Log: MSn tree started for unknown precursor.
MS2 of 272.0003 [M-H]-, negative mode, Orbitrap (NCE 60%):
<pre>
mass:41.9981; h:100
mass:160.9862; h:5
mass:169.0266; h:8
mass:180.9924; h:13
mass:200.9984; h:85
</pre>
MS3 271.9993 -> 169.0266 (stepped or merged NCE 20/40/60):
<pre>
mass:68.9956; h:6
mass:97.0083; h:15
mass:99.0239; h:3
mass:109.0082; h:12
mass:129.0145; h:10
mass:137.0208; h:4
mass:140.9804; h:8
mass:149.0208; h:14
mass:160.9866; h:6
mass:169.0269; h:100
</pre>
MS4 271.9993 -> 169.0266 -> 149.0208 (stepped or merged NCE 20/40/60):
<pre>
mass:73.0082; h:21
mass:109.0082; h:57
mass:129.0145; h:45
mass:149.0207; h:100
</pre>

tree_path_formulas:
C11H5F3NO2S- -(C2HNO2S)-> C9H4F3- -(FH)-> C9H3F2-
Elemental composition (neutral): C11H6F3NO2S
Can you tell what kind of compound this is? Benzene and substituted derivatives / Trifluoromethylbenzenes
What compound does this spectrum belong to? TCS-PIM-1-4a
Give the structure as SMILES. O=C1NC(=O)C(=Cc2cccc(C(F)(F)F)c2)S1
